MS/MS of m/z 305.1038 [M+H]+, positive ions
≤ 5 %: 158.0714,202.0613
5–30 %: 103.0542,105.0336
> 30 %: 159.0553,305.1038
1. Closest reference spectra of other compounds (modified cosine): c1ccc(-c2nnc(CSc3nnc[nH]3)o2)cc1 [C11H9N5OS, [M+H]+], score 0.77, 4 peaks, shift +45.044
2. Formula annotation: C17H12N4O2
3. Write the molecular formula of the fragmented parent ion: C17H13N4O2+
4. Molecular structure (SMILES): O=c1c2ccccc2ncn1Cc1nnc(-c2ccccc2)o1
5. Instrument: Orbitrap ID-X
6. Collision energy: 20% (normalized)
